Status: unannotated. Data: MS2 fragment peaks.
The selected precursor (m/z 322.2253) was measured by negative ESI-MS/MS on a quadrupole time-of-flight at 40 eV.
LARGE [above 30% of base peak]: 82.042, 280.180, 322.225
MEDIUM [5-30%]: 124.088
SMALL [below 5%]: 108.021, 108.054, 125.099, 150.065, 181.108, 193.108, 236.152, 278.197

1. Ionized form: [M-H]-
2. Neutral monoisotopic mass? 323.2321
3. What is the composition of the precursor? C16H28N5O2-
4. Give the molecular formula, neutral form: C16H29N5O2
5. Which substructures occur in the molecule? amide; alcohol; tertiary amine; piperazine; pyrazole
6. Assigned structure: CC(O)CN1CCN(CC(=O)Nc2ccnn2C(C)C)CC1C
7. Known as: 2-[4-(2-hydroxypropyl)-3-methylpiperazin-1-yl]-N-[1-(propan-2-yl)-1H-pyrazol-5-yl]acetamide
